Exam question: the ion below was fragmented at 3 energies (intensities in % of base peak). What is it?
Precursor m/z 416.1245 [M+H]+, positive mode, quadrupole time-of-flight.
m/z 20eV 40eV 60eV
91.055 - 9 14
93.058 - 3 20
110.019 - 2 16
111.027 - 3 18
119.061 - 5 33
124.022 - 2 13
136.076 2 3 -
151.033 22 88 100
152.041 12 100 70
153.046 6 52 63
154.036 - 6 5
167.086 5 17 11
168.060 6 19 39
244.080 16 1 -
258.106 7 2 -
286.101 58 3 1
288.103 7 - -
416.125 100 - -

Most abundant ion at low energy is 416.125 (C21H20F2N3O2S+); at high energy it is 151.033 (C7H7N2S+).
Formula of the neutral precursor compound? C21H19F2N3O2S
Assigned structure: Nc1nc2c(s1)CC(NC(=O)C(Oc1ccc(F)c(F)c1)c1ccccc1)CC2
